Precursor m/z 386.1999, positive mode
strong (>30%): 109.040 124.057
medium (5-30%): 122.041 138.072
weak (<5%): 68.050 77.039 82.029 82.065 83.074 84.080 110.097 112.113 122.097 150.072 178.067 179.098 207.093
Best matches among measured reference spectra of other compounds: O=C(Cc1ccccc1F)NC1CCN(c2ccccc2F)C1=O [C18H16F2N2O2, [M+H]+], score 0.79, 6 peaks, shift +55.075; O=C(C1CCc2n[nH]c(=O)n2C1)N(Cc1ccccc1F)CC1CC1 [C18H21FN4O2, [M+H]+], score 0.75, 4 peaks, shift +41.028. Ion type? [M+H]+. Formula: C20H24FN5O2. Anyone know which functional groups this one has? amide, lactam, tertiary amine, benzene ring, piperidine, pyrazole, aryl fluoride. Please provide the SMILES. Cn1cc(C(=O)NC2CCN(C3CCN(c4ccccc4F)C3=O)CC2)cn1. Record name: N-{1-[1-(2-fluorophenyl)-2-oxopyrrolidin-3-yl]piperidin-4-yl}-1-methyl-1H-pyrazole-4-carboxamide. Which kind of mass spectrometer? Bruker timsTOF Pro 2. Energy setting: 60 eV. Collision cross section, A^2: 196.1.
